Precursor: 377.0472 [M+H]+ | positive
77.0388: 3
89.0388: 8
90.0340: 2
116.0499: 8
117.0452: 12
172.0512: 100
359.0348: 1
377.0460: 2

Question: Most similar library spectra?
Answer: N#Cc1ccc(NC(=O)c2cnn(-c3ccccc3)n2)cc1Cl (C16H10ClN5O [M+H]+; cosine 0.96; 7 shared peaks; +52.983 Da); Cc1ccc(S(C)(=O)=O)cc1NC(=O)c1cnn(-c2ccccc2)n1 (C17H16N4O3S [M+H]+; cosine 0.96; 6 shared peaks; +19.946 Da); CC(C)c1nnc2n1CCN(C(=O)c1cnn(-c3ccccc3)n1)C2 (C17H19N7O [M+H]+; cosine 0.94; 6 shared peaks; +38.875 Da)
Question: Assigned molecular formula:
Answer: C16H13ClN4O3S
Question: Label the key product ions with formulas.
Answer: 172.0512 C9H6N3O+
Question: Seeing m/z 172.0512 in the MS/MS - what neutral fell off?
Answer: C7H8ClNO2S
Question: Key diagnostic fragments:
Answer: 77.0388 = phenyl
Question: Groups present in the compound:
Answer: amide, sulfone, benzene ring, aryl chloride
Question: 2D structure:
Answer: CS(=O)(=O)c1ccc(Cl)c(NC(=O)c2cnn(-c3ccccc3)n2)c1
Question: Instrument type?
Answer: Bruker timsTOF Pro 2
Question: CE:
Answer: 20/40/60 eV combined
Question: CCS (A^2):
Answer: 191.7
